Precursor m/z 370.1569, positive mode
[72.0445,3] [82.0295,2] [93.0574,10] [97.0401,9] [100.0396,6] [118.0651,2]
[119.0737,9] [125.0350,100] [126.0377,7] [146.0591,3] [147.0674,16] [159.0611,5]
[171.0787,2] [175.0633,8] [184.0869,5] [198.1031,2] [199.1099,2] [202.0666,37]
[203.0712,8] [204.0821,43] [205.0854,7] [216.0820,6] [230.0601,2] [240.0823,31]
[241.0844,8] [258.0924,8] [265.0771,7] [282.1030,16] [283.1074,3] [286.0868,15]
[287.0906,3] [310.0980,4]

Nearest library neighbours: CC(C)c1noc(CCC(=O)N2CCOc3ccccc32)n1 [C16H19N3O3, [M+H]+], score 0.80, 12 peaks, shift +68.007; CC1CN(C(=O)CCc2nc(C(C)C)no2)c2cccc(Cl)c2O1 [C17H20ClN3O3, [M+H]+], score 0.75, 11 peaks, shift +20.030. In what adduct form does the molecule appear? [M+H]+. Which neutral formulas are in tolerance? C20H20FN3O3 (+2.0 ppm), C10H21F2N9O2S (-2.9 ppm), C15H21ClFN7O (+4.4 ppm), C15H29ClNO5P (+6.6 ppm), C16H16FN9O (+9.3 ppm); 77 CHNOPSFCl formulas within 10 ppm. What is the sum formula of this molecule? C20H20FN3O3. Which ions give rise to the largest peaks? 240.0823 C15H11FNO+; 204.0821 C12H11FNO+; 202.0666 C12H9FNO+; 147.0674 C9H9NO+; 125.0350 C5H5N2O2+. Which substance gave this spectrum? N-[4-(3-fluorophenoxy)phenyl]-3-[3-(propan-2-yl)-1,2,4-oxadiazol-5-yl]propanamide. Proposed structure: C(=O)(CCc1nc(C(C)C)no1)Nc1ccc(Oc2cccc(F)c2)cc1. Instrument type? Bruker timsTOF Pro 2. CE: 40 eV. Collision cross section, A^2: 198.9.
